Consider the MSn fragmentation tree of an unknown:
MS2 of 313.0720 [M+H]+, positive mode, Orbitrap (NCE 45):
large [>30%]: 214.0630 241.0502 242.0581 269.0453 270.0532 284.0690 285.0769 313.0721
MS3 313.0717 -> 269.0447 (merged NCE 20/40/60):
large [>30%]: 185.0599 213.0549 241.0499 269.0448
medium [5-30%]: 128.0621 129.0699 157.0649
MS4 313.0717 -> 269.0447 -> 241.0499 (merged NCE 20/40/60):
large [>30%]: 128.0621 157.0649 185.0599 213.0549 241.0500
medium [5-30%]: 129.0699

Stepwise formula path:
C17H13O6+ -(C2H4O)-> C15H9O5+ -(CO)-> C14H9O4+
Q: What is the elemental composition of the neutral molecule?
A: C17H12O6
Q: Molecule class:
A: Phenylpropanoids and polyketides > Coumarins and derivatives > Furanocoumarins
Q: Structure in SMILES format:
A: COc1cc2c(c3oc(=O)c4c(c13)CCC4=O)C1C=COC1O2
Q: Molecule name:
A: AFLATOXIN B1
